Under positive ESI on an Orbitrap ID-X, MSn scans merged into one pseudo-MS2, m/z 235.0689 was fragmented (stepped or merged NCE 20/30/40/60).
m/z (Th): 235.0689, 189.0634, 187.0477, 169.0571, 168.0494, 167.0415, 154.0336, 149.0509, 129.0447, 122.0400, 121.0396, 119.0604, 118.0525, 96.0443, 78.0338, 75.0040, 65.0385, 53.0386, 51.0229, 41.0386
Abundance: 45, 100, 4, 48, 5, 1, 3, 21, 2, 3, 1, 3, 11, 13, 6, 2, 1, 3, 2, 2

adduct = [M+H]+
neutral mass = 234.0616
precursor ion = C9H10F3N2O2+
fragments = 189.0634 C8H8F3N2+, 187.0477 C8H6F3N2+, 169.0571 C8H7F2N2+, 168.0494 C8H6F2N2+, 149.0509 C8H6FN2+, 119.0604 C7H7N2+, 118.0525 C7H6N2+, 78.0338 C5H4N+
neutral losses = CH2O2 (formic acid (or H2O + CO)) to 189.0634
formula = C9H9F3N2O2
rdbe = 5
groups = carboxylic acid, imidazole, trifluoromethyl
smiles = FC(F)(F)c1cn2c(n1)C(C(=O)O)CCC2
name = 2-(trifluoromethyl)-5H,6H,7H,8H-imidazo[1,2-a]pyridine-8-carboxylic acid
